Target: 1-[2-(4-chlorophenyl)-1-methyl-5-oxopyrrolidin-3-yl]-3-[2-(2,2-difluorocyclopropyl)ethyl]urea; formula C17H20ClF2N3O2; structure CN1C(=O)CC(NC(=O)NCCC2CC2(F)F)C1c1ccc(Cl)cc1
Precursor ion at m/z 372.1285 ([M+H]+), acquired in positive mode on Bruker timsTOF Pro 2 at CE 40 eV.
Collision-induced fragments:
LARGE [> 30 %] at m/z 208.0531.
MEDIUM [5–30 %] at m/z 115.0549 116.0627 151.0315 168.0583 173.0843 180.0583 194.0373.
SMALL [≤ 5 %] at m/z 96.0452 102.0722 122.0784 125.0162 131.0736 149.0161 152.0295 159.0682 225.0795.
CCS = 183.6
